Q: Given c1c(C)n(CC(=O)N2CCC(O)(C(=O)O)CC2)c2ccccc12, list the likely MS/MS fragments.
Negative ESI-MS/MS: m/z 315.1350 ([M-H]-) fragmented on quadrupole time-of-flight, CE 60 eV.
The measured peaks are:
strong (>30%): 69.035 [C4H5O-] 98.062 [C5H8NO-] 129.057 [C6H9O3-] 130.066 [C9H8N-] 142.066 [C10H8N-] 144.066 [C6H10NO3-]
medium (5-30%): 170.063 [C11H8NO-]
weak (<5%): 96.046 [C5H6NO-] 116.050 [C8H6N-]
CCS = 181.4
